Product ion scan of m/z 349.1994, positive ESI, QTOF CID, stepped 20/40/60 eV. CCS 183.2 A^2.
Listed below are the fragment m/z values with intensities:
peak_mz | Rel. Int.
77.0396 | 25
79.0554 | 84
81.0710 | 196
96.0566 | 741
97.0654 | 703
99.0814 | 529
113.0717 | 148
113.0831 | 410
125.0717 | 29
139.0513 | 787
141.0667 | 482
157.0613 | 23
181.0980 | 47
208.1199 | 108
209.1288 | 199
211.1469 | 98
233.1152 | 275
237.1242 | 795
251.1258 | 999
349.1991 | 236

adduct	[M+H]+
formula	C16H24N6O3
smiles	Cc1nn(C)c(OCC2CCCCO2)c1C(=O)NCc1cnn(C)n1
